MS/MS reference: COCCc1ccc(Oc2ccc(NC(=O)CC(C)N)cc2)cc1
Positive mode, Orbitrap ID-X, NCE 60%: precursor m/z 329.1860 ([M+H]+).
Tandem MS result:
Major (above 30% of base peak):
44.049 [C2H6N+] 93.057 [C6H7N+] 108.044 [C6H6NO+]
Moderate (5-30%):
45.033 [C2H5O+] 67.054 [C5H7+] 91.054 [C7H7+] 95.085 [C7H11+] 105.069 [C8H9+] 121.064 [C8H9O+] 133.064 [C9H9O+] 167.085 [C13H11+] 182.072 [C13H10O+] 188.070 212.107 [C14H14NO+]
Minor (below 5%):
106.065 [C7H8N+] 119.049 [C8H7O+]
